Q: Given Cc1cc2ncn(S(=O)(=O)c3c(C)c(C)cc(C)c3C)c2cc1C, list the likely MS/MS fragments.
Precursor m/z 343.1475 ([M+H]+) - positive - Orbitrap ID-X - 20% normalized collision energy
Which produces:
<pre>
133.1011	58%
146.0837	4%
151.1116	100%
161.1072	34%
202.1226	4%
230.1176	5%
279.1856	10%
343.1468	70%
</pre>
